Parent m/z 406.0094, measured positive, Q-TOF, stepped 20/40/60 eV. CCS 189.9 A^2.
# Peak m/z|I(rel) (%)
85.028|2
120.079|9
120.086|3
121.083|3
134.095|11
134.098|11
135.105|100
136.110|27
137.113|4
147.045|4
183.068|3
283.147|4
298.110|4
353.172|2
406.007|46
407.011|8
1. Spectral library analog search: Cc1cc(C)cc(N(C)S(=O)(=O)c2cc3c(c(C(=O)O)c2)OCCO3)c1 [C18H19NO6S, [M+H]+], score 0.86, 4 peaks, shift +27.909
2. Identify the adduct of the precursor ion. [M+Na]+
3. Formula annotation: C16H18BrNO3S
4. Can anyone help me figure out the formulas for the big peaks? 135.105 C9H13N+
5. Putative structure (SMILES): S(=O)(=O)(Nc1c(C)cc(C)cc1C)c1ccc(Br)c(OC)c1
